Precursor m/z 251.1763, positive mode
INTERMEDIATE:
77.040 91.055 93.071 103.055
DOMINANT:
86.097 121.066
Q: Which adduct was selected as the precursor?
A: [M+H]+
Q: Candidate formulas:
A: C11H23FN2O3 (-1.0 ppm), C14H22N2O2 (+3.6 ppm), C11H26N2O2S (-9.9 ppm); 8 CHNOPSFCl formulas within 10 ppm
Q: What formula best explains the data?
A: C14H22N2O2
Q: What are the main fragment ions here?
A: 121.066 C8H9O+, 103.055 C8H7+, 93.071 C7H9+, 91.055 C7H7+, 86.097 C5H12N+, 77.040 C6H5+
Q: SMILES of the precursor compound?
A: CCN(CC)CC(=O)NC(C)c1cccc(O)c1
Q: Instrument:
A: Bruker timsTOF Pro 2
Q: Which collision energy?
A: 40 eV
